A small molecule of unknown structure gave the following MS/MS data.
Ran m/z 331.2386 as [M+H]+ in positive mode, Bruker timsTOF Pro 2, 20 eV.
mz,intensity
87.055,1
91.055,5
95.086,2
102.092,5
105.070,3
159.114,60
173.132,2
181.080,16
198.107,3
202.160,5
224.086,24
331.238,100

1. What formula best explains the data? C20H30N2O2
2. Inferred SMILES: O=C(CNC1CCCCC1Cc1ccccc1)NC1CCOCC1
